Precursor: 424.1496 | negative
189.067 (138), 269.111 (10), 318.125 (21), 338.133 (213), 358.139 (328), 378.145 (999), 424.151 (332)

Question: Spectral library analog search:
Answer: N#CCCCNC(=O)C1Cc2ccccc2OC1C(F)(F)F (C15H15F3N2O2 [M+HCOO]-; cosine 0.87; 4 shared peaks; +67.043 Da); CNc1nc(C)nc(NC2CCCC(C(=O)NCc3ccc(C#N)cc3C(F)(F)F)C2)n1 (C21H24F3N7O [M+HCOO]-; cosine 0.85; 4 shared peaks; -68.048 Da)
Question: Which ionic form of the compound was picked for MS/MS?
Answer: [M+HCOO]-
Question: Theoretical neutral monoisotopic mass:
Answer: 379.1508
Question: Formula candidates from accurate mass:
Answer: C19H20F3N3O2 (+1.7 ppm), C21H21N3O4 (-4.8 ppm), C14H27ClN5O3P (-6.9 ppm), C10H24ClF2N7O4 (-8.5 ppm), C11H22FN9O3S (-9.6 ppm); 94 CHNOPSFCl formulas within 10 ppm
Question: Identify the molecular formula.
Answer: C19H20F3N3O2
Question: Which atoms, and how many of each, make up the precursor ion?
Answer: C20H21F3N3O4-
Question: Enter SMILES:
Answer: FC(F)(F)c1ccc(C(C)NC(=O)NCc2cccc(C(=O)NC)c2)cc1
Question: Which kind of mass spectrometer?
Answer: Bruker timsTOF Pro 2
Question: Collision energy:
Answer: 20 eV
Question: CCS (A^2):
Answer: 197.8
